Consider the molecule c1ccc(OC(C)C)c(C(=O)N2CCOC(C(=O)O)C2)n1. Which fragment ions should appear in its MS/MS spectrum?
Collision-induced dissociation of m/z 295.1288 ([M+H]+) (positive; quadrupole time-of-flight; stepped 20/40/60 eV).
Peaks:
x 86.0600 h 440 label C4H8NO+
x 94.0291 h 999 label C5H4NO+
x 122.0242 h 369 label C6H4NO2+
x 132.0659 h 283 label C5H10NO3+
x 164.0708 h 130 label C9H10NO2+
x 207.0768 h 283 label C10H11N2O3+
x 253.0821 h 994 label C11H13N2O5+
x 295.1283 h 254 label C14H19N2O5+
